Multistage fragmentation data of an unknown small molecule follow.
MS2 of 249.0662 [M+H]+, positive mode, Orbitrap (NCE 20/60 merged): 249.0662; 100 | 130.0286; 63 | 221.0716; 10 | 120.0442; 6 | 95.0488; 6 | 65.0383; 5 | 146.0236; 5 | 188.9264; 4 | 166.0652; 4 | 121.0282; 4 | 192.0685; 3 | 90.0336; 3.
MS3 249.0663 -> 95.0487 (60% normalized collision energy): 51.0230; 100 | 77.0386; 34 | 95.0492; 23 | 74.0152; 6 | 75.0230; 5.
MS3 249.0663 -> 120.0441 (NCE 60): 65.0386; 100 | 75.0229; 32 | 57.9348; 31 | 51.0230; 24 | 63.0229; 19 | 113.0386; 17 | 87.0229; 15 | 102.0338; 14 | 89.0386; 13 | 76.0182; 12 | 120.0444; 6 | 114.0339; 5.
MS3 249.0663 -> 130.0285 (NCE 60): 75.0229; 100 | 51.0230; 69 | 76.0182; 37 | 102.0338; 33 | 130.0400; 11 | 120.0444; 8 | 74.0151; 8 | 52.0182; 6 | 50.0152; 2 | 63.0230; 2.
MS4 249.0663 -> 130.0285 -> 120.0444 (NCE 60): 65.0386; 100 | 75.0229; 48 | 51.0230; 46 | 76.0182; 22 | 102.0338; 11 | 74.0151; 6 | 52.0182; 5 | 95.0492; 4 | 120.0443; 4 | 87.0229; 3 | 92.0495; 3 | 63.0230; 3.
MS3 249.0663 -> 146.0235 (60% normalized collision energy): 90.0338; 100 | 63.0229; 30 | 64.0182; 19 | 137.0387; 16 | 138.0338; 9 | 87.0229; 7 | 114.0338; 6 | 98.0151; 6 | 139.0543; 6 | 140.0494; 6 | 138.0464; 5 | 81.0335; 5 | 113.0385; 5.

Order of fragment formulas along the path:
C15H9N2O2+ -(C7H5NO)-> C8H4NO+
formula	C15H8N2O2
class	Organoheterocyclic compounds > Diazanaphthalenes > Benzodiazines
name	Tryptanthrin
smiles	c1(=O)c2ccccc2nc2n1-c1ccccc1C2=O
